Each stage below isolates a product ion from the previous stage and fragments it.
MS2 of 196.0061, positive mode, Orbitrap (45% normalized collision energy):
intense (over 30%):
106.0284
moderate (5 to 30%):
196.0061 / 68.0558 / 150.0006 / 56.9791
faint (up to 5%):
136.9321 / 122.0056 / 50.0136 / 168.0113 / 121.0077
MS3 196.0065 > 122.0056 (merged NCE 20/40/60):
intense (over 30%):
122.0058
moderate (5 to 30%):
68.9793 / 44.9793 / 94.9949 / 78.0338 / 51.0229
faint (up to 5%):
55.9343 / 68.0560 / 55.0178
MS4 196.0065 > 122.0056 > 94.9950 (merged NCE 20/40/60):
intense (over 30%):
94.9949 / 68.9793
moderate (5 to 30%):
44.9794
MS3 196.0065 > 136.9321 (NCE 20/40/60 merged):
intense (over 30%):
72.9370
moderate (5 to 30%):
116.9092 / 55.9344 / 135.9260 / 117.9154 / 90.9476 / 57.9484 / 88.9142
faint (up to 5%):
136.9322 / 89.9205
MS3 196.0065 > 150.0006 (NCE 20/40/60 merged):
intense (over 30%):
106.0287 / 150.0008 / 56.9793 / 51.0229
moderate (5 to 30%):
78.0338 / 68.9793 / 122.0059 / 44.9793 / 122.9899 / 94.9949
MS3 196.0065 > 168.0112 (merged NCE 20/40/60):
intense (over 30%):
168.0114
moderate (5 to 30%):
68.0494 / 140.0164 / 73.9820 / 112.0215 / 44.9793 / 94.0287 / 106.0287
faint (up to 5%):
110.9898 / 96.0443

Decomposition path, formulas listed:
C8H6NO3S+ -(C2H2O3)-> C6H4NS+ -(CHN)-> C5H3S+
C8H6NO3S+ -(CH2O2)-> C7H4NOS+
C8H6NO3S+ -(CO)-> C7H6NO2S+
Question: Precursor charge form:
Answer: [M+H]+
Question: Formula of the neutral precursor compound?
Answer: C8H5NO3S
Question: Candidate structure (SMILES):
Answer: O=C(O)c1csc(-c2ccco2)n1
